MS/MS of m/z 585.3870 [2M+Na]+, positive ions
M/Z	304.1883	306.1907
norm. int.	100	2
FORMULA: C16H27NO3
PRECURSOR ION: C32H54N2NaO6+
FRAGMENTS: 304.1883 C16H27NNaO3+
INSTRUMENT: Bruker timsTOF Pro 2
COLLISION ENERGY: 60 eV
CCS: 243.5
